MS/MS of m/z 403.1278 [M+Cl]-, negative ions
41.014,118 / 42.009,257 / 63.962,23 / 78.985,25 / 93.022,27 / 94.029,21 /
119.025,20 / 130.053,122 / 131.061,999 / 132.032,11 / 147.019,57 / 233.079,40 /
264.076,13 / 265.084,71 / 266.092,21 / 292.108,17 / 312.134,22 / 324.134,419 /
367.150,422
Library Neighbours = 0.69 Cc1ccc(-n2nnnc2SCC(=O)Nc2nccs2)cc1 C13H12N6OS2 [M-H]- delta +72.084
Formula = C18H20N6O3
Groups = amide, methoxy, benzene ring, pyridine
Smiles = COCCOc1cc(C(=O)NCc2nnnn2-c2ccc(C)cc2)ccn1
Instrument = Orbitrap ID-X, MSn scans merged into one pseudo-MS2
Collision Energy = stepped or merged NCE 15/20/40/60
